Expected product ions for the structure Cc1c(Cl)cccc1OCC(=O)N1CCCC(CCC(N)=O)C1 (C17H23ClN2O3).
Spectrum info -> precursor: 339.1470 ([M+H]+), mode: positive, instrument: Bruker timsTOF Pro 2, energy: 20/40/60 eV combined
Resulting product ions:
strong (>30%): 125.016 [C7H6Cl+] 155.027 [C8H8ClO+] 294.127 [C16H21ClNO2+] 339.148 [C17H24ClN2O3+]
medium (5-30%): 89.039 [C7H5+] 96.082 [C6H10N+] 127.032 [C7H8Cl+] 140.108 [C8H14NO+] 322.121 [C17H21ClNO3+]
weak (<5%): 91.055 [C7H7+] 99.000 [C5H4Cl+] 138.092 [C8H12NO+]
